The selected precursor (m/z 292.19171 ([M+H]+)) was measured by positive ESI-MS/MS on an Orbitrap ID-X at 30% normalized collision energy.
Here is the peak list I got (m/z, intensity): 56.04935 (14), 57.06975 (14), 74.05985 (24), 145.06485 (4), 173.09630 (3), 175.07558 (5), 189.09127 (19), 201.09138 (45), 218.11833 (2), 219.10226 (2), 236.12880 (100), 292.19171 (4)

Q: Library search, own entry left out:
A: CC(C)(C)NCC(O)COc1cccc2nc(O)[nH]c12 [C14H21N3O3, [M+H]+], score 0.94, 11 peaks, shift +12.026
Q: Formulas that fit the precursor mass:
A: C14H26FNO4 (-0.5 ppm), C10H25N7OS (+1.0 ppm), C17H25NO3 (+3.4 ppm), C15H27F2NS (+4.1 ppm)
Q: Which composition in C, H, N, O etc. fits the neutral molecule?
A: C17H25NO3
Q: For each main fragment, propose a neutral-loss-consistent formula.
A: 236.12880 C13H18NO3+; 201.09138 C13H13O2+; 74.05985 C3H8NO+
Q: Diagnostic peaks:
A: 57.06975 = butyl cation
Q: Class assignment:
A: Benzenoids / Tetralins
Q: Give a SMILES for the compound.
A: CC(C)(C)NCC(O)COc1cccc2c1CCCC2=O
Q: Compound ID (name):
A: Levobunolol
